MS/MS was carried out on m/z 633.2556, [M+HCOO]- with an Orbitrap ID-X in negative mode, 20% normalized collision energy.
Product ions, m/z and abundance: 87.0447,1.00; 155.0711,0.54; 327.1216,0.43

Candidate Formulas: C31H40O11 (+0.6 ppm), C33H40N4O2S2 (-3.2 ppm), C22H40Cl2F6N6O (+5.0 ppm); 267 CHNOPSFCl formulas within 5 ppm
Formula: C31H40O11
Fragments: 155.0711 C8H11O3-, 87.0447 C4H7O2-
Np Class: Terpenoids / Triterpenoids / Limonoids
Smiles: C1(=O)C2(C)C(C(O)C(=O)OC)C(C)(C)C(OC(=O)C(C)C)C1(O)C1OC13C1CC(=O)OC(c4ccoc4)C1(C)CCC23
Main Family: Meliaceae
